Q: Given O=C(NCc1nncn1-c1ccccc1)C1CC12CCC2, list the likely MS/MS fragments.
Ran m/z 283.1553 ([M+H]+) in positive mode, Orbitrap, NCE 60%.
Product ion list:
mass: [146.0711, 79.0539, 81.0695, 158.0711, 131.0602, 53.0383, 95.0488, 175.0979, 55.0176, 104.0491, 119.0601, 77.0384, 41.0384, 91.0539, 65.0382]
I: [100, 40, 29, 14, 11, 10, 6, 6, 5, 3, 3, 3, 2, 2, 2]
label: ["C8H8N3+", "C6H7+", "C6H9+", "C9H8N3+", null, "C4H5+", "C6H7O+", "C9H11N4+", "C3H3O+", "C7H6N+", null, "C6H5+", "C3H5+", "C7H7+", "C5H5+"]
